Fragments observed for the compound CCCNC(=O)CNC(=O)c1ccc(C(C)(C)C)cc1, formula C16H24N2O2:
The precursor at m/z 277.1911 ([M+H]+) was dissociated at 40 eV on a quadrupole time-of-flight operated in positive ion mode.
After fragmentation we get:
strong (>30%): 161.0967 [C11H13O+]
medium (5-30%): 91.0543 105.0699 118.0784 [C9H10+] 133.1013 [C10H13+] 146.0729 [C10H10O+]
Ion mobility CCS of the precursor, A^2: 176.6
